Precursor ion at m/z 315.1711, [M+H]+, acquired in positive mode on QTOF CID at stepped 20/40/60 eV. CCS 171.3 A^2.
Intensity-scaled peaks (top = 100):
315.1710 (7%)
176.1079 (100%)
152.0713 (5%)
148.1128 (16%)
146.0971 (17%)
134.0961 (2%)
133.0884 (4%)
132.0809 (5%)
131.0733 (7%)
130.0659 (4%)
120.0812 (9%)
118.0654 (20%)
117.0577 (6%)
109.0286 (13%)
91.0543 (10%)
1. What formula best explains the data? C18H22N2O3
2. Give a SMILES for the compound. Cc1ccc(C(=O)N(C)Cc2ccccc2N2CCOCC2)o1
3. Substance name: N,5-dimethyl-N-{[2-(morpholin-4-yl)phenyl]methyl}furan-2-carboxamide
